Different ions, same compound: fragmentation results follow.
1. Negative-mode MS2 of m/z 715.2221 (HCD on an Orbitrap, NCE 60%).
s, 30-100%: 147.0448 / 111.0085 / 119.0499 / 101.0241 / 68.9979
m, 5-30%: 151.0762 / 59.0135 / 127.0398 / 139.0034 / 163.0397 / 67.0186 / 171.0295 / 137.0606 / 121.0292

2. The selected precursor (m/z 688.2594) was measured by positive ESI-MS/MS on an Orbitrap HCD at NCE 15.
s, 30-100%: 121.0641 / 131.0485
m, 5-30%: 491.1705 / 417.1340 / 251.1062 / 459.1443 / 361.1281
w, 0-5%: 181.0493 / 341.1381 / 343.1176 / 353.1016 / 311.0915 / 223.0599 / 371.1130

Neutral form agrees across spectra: 670.2239 from 715.2221 as [M+HCOO]-; 670.2256 from 688.2594 as [M+NH4]+.
1. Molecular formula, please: C34H38O14
2. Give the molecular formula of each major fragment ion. from the [M+NH4]+ precursor, 491.1705 C28H27O8+; 417.1340 C25H21O6+; 251.1062 C17H15O2+; 131.0485 C9H7O+; 121.0641 C8H9O+
3. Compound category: Prenol lipids / Terpene glycosides
4. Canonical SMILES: COC(=O)C1=COC(OC2OC(CO)C(O)C(O)C2O)C(=CCOC(=O)C=Cc2ccccc2)C1CC(=O)OCCc1ccc(O)cc1
